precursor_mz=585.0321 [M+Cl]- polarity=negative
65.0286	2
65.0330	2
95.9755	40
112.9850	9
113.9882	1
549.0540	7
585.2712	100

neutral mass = 550.0634
formula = C21H23BrN6O5S
precursor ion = C21H23BrClN6O5S-
rdbe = 13
instrument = Orbitrap ID-X
collision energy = NCE 20%
